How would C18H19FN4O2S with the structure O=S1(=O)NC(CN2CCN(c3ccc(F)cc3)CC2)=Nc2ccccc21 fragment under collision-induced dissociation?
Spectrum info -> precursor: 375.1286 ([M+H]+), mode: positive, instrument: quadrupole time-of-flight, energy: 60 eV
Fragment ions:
abundant: m/z 70.0653; 122.0411; 150.0721; 178.0905
less abundant: m/z 95.0299; 135.0491; 138.0721
low abundance: m/z 109.0452; 130.0661; 163.0687; 177.0832; 193.1127
